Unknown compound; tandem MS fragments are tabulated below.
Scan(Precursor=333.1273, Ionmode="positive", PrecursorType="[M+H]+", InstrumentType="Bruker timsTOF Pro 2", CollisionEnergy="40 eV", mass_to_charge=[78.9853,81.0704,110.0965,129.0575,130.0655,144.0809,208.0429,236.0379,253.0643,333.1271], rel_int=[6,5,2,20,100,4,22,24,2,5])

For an [M+H]+ ion, the uncharged species has mass 333.1273 - 1.0073 = 332.1200 Da.
The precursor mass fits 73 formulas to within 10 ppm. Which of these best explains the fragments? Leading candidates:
C8H22FN6O3PS +1.4 ppm, 100%
C17H20N2O3S +1.7 ppm, 100%
C18H13FN6 +4.4 ppm, 97%
C11H21N6O2PS +4.8 ppm, 100%
Fragment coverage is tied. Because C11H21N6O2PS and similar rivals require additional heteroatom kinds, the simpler C17H20N2O3S is chosen (+1.7 ppm; RDBE 9).
So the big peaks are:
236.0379 C11H10NO3S+, loss of C6H11N
208.0429 C10H10NO2S+, loss of C7H11NO
130.0655 C9H8N+, loss of C8H13NO3S
129.0575 C9H7N+, loss of C8H14NO3S
81.0704 C6H9+, loss of C11H12N2O3S
78.9853 CH3O2S+, loss of C16H18N2O
Taken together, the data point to CS(=O)(=O)c1ccc(-c2nc(CN3C4CCC3CC4)co2)cc1 (C17H20N2O3S).
